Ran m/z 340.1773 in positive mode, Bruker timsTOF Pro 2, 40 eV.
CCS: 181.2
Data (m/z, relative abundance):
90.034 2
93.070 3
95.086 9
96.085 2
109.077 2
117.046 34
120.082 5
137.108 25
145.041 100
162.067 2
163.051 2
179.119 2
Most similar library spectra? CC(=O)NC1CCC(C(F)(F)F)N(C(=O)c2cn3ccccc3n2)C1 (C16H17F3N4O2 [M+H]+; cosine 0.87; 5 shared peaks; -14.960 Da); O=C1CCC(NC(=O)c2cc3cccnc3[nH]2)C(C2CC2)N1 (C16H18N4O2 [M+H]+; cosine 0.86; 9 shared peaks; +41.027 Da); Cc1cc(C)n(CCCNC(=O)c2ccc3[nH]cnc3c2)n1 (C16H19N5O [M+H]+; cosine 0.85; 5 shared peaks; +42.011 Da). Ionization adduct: [M+H]+. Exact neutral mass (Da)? 339.1695. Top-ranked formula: C18H21N5O2. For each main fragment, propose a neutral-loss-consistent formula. 145.041 C8H5N2O+; 137.108 C8H13N2+; 117.046 C7H5N2+. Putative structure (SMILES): Cc1nc(C2(NC(=O)c3cc4cccn4cn3)CCCCCC2)no1.
